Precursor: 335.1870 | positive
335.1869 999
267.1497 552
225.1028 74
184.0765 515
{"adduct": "[M+H]+", "formula": "C20H22N4O", "smiles": "Cc1ccc2nc(C)cc(C(=O)N3CCCC(n4ccnc4)C3)c2c1", "instrument": "Bruker timsTOF Pro 2", "collision_energy": "20 eV", "ccs": "185.0"}
